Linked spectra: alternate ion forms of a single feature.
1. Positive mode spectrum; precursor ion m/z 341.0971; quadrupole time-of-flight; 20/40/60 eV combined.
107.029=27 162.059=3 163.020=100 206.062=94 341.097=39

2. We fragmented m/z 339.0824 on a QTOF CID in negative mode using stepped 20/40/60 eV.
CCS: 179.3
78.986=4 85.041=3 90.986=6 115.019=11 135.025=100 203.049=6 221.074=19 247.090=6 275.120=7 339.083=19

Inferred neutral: 340.0898 from 341.0971 as [M+H]+, 340.0897 from 339.0824 as [M-H]-
{"formula": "C15H17FN2O4S", "fragments": "from the [M-H]- precursor, 275.120 C15H16FN2O2-; 247.090 C13H12FN2O2-; 221.074 C11H10FN2O2-; 135.025 C8H4FO-; 115.019 C8H3O-", "smiles": "O=C(NCCN1CCS(=O)(=O)CC1)c1cc2cc(F)ccc2o1", "name": "N-[2-(1,1-dioxo-1lambda6-thiomorpholin-4-yl)ethyl]-5-fluoro-1-benzofuran-2-carboxamide"}
